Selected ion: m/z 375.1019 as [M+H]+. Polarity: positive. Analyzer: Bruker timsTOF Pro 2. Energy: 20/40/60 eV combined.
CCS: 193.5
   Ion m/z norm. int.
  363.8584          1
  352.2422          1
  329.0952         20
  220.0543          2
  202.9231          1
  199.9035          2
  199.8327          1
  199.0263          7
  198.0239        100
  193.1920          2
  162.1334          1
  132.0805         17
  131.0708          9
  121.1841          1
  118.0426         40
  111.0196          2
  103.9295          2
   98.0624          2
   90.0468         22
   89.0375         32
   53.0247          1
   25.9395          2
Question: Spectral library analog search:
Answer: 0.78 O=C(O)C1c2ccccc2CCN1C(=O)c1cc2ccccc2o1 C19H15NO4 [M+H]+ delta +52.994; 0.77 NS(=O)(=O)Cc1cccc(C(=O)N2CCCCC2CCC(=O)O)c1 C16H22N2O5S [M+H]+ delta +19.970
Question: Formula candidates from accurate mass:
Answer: C10H17ClF6N4O2 (+0.5 ppm), C10H18Cl2F2N8O (-0.7 ppm), C18H18N2O5S (+2.6 ppm), C10H17ClF2N6O5 (+7.8 ppm); 145 CHNOPSFCl formulas within 10 ppm
Question: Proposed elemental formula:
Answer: C18H18N2O5S
Question: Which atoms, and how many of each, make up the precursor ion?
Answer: C18H19N2O5S+
Question: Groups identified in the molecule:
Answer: carboxylic acid, amide, sulfonamide, benzene ring
Question: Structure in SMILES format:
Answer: NS(=O)(=O)Cc1cccc(C(=O)N2Cc3ccccc3CC2C(=O)O)c1
